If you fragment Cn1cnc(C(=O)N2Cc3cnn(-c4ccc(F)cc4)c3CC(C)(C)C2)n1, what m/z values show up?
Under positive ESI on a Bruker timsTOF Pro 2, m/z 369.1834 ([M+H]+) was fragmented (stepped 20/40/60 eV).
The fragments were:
strong (>30%): 369.1839 [C19H22FN6O+] 189.0829 [C11H10FN2+] 162.0720
medium (5-30%): 174.0596 [C10H7FN2+] 172.0564 [C11H7FN+] 169.0767 161.0640 148.0562 135.0527 115.0549 110.0356 [C4H4N3O+]
weak (<5%): 243.1301 [C15H16FN2+] 188.0749 [C11H9FN2+] 187.0681 [C11H8FN2+] 147.0508 146.0439 145.0456 142.0658
